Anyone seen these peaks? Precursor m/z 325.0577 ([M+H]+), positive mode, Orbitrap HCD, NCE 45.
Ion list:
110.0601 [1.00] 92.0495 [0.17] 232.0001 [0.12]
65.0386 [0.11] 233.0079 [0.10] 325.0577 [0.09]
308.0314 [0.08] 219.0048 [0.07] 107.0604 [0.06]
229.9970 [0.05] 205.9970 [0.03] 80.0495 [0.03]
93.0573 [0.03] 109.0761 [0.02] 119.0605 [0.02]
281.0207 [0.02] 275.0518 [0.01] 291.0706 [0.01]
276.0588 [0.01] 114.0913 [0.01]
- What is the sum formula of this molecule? C16H12N4S2
- Any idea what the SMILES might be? c12c(-c3cccs3)csc1ncnc2NCc1ccccn1
